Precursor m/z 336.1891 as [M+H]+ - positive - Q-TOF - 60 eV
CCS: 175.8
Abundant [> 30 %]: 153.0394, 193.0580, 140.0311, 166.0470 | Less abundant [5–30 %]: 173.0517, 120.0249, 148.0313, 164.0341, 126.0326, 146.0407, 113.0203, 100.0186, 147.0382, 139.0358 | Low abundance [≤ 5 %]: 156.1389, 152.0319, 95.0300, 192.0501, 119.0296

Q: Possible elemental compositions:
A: C18H23F2N3O (+2.7 ppm), C12H25F4N3O3 (-4.1 ppm), C12H26ClN7O2 (-5.5 ppm); 25 CHNOPSFCl formulas within 10 ppm
Q: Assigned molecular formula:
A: C18H23F2N3O
Q: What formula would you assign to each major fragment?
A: 193.0580 C10H7F2N2+; 156.1389 C9H18NO+; 113.0203 C6H3F2+
Q: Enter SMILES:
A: C(O)C1(CC)CCN(Cc2ccn(-c3c(F)cccc3F)n2)CC1
